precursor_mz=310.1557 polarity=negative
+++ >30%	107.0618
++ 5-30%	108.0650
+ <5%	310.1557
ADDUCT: [M-H]-
FORMULA: C18H21N3O2
FRAGMENTS: 107.0618 C6H7N2-
NAME: 1-(2-methylpyridin-4-yl)-3-{[(2S,3R)-2-phenyloxolan-3-yl]methyl}urea
SMILES: Cc1cc(NC(=O)NCC2CCOC2c2ccccc2)ccn1
INSTRUMENT: Bruker timsTOF Pro 2
COLLISION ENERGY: 20/40/60 eV combined
CCS: 182.0
